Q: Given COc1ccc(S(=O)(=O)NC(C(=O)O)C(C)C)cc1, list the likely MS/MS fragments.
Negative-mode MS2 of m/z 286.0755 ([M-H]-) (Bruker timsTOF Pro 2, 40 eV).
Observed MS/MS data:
63.9629 14
92.0269 11
107.0384 72
107.0508 97
108.0221 16
155.9887 25
170.9993 80
171.0123 100
186.0229 80
